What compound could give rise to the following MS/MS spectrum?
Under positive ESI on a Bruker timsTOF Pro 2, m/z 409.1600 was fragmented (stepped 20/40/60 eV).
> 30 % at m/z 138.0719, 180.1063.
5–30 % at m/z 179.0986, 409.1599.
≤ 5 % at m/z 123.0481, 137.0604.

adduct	[M+H]+
neutral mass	408.1519
precursor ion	C20H26FN2O4S+
fragments	179.0986 C10H12FN2+, 138.0719 C8H9FN+
formula	C20H25FN2O4S
rdbe	9
groups	aniline nitrogen, sulfonamide, benzene ring, piperazine, aryl fluoride
smiles	CCOc1ccc(OCC)c(S(=O)(=O)N2CCN(c3ccc(F)cc3)CC2)c1
